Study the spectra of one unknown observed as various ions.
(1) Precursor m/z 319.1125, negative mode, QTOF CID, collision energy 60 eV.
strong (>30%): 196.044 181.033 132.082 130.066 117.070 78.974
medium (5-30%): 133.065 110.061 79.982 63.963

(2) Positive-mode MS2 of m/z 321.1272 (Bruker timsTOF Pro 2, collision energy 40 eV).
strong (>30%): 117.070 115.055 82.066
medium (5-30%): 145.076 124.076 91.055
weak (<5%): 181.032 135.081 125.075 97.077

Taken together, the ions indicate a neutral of 320.1198 from 319.1125 as [M-H]-; 320.1199 from 321.1272 as [M+H]+.
Formula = C16H20N2O3S
Fragments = from the [M-H]- precursor, 196.044 C9H10NO2S-, 181.033 C9H9O2S-, 117.070 C9H9-, 79.982 H2NO2S-, 78.974 HNO2S-
Smiles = Cc1noc(C)c1CCNS(=O)(=O)c1ccc2c(c1)CCC2
